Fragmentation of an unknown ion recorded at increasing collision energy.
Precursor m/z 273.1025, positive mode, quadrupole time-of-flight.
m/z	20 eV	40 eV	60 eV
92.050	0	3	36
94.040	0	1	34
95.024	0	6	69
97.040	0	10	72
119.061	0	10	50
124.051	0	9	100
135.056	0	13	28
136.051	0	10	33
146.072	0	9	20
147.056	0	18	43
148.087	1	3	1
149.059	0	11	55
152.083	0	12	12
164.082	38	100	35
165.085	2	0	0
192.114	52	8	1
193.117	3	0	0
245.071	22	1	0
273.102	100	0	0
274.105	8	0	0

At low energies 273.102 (C10H17N4O3S+) dominates the spectrum; 124.051 (C5H6N3O+) does so at high energies.
ADDUCT	[M+H]+
FORMULA	C10H16N4O3S
SMILES	CCOc1nccnc1N1CCC(S(N)(=O)=O)C1
